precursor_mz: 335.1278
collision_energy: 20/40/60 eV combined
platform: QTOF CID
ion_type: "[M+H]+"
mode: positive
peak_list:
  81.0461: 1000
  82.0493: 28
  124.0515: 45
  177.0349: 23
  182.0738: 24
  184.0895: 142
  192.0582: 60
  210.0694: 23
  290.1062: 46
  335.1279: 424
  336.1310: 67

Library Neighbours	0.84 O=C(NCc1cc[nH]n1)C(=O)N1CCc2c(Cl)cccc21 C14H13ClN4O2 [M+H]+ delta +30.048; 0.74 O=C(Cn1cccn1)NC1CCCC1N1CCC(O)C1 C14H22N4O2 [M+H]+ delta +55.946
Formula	C16H19ClN4O2
Fragments	192.0582 C11H11ClN+, 184.0895 C10H15ClN+, 81.0461 C4H5N2+
Smiles	CCc1ccc(Cl)c(CC)c1NC(=O)C(=O)NCc1cc[nH]n1
Name	N'-(3-chloro-2,6-diethylphenyl)-N-[(1H-pyrazol-3-yl)methyl]ethanediamide
